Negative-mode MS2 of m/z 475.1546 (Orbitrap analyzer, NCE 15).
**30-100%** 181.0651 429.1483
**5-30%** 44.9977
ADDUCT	[M+HCOO]-
NEUTRAL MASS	430.1562
PRECURSOR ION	C23H27N2O7S-
FRAGMENTS	429.1483 C22H25N2O5S-
NEUTRAL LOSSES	CH2O2 (formic acid from the adduct) to 429.1483
FORMULA	C22H26N2O5S
RDBE	11
GROUPS	amide, methoxy, sulfonamide, benzene ring, piperidine
SMILES	COC1(CNC(=O)C2c3ccccc3Oc3ccccc32)CCN(S(C)(=O)=O)CC1
